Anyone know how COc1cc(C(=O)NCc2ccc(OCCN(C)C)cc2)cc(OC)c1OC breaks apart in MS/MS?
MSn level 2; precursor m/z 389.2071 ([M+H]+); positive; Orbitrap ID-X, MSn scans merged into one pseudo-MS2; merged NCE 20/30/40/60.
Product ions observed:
{"mz_array": [72.0805, 195.0650, 166.1225, 389.2071, 44.0494, 70.0648, 53.0385, 167.0726, 81.0333], "intensity_array": [100, 16, 15, 15, 5, 4, 3, 2, 2], "annotation": ["C4H10N+", "C10H11O4+", "C10H16NO+", "C21H29N2O5+", "C2H6N+", "C4H8N+", "C4H5+", "", ""]}
